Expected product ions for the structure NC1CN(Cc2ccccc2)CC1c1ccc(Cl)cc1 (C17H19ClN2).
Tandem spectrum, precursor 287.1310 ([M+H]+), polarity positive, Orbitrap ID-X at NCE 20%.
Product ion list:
m/z = 91.0540 | ab = 645 | id = C7H7+
m/z = 149.1073 | ab = 41 | id = C9H13N2+
m/z = 180.0577 | ab = 21 | id = C10H11ClN+
m/z = 195.0685 | ab = 21 | id = C10H12ClN2+
m/z = 270.1049 | ab = 490 | id = C17H17ClN+
m/z = 287.1317 | ab = 999 | id = C17H20ClN2+
